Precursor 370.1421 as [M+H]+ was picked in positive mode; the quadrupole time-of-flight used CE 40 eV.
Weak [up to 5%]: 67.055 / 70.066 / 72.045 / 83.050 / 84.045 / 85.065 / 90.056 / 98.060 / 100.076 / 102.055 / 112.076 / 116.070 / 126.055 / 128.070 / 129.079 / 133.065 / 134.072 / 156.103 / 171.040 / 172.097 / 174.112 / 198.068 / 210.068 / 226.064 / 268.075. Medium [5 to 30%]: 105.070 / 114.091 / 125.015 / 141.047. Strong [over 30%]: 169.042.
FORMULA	C18H24ClNO5
NAME	3-[2-(4-chloro-3-methylphenoxy)-N-(oxan-4-yl)propanamido]propanoic acid
SMILES	Cc1cc(OC(C)C(=O)N(CCC(=O)O)C2CCOCC2)ccc1Cl
